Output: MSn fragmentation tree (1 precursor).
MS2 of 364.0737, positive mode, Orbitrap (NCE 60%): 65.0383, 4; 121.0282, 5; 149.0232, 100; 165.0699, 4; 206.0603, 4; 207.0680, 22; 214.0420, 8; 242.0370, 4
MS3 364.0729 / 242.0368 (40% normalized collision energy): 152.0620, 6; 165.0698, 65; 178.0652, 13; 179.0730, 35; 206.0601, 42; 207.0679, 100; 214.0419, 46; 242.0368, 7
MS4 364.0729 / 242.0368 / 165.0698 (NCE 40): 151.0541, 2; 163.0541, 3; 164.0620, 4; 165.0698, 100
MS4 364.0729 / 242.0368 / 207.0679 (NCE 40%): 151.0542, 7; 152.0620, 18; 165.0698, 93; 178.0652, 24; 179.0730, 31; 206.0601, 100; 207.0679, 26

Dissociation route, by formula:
C21H15ClNO3+, minus C7H6O2 gives C14H9ClNO+, minus CClNO gives C13H9+
C21H15ClNO3+, minus C7H6O2 gives C14H9ClNO+, minus Cl gives C14H9NO+
So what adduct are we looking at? [M+H-H2O]+. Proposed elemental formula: C21H16ClNO4. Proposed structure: C(=O)(Nc1ccc(Cl)cc1C(O)c1ccccc1)c1ccc2c(c1)OCO2.
